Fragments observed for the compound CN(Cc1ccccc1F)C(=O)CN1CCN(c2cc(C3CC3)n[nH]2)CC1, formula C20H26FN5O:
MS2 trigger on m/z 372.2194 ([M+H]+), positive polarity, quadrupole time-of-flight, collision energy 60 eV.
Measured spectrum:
masses = np.array([80.0508, 82.0662, 107.0613, 109.0454, 120.0566, 122.0718, 124.0876, 134.0723, 136.0875, 148.0876, 150.1032, 162.1035, 175.0985, 189.1144, 190.1220, 205.1451])
heights = np.array([4, 11, 4, 5, 5, 5, 10, 25, 7, 7, 21, 25, 66, 10, 100, 7])
Collision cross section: 197.7
